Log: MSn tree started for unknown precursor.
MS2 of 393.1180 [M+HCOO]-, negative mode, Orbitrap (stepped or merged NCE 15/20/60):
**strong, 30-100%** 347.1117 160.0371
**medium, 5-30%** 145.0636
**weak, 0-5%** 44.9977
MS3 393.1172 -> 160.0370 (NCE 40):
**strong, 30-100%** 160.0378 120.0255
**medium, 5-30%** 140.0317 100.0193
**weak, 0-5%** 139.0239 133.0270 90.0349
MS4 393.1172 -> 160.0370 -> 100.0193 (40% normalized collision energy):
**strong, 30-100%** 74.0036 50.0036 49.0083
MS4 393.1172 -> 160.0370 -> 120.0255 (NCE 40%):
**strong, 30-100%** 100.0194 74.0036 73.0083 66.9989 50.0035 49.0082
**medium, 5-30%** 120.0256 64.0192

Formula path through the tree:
C18H16F3N4O3- -(C11H11N3O3)-> C7H5F3N- -(F3H3)-> C7H2N-
C18H16F3N4O3- -(C11H11N3O3)-> C7H5F3N- -(F2H2)-> C7H3FN-
FORMULA: C17H15F3N4O
NAME: N-(1,2-dimethyl-1H-benzimidazol-5-yl)-N'-[3-(trifluoromethyl)phenyl]urea
SMILES: Cc1nc2cc(NC(=O)Nc3cccc(C(F)(F)F)c3)ccc2n1C
